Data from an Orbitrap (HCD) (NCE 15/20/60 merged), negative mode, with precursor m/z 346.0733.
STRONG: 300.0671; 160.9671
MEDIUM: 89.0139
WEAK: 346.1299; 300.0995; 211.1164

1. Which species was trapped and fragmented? [M+HCOO]-
2. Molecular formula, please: C13H17Cl2N3O
3. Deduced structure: O=C(Nc1cc(Cl)nc(Cl)c1)NC1CCCCCC1
4. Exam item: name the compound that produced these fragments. N-cycloheptyl-N'-(2,6-dichloro-4-pyridinyl)urea
